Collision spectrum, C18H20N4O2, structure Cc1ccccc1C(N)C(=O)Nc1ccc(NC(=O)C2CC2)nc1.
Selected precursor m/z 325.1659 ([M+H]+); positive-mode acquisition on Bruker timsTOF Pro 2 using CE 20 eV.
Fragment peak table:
178.098:3[C9H12N3O+] 240.114:7[C14H14N3O+] 262.134:4[C17H16N3+] 280.145:100[C17H18N3O+] 290.130:12[C18H16N3O+] 307.156:2[C18H19N4O+] 308.140:48[C18H18N3O2+] 325.167:67[C18H21N4O2+]
